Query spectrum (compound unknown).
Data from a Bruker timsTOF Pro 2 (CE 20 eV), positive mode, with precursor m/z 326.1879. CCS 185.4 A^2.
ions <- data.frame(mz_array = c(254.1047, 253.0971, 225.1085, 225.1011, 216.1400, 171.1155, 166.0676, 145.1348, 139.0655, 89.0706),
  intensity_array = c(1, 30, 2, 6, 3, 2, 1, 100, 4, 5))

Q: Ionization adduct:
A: [M+H]+
Q: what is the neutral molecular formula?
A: C16H24FN3O3
Q: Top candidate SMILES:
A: CN(CC(=O)NC(C)(C)C)C(=O)NCCOc1ccc(F)cc1
Q: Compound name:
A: N-tert-butyl-2-({[2-(4-fluorophenoxy)ethyl]carbamoyl}(methyl)amino)acetamide
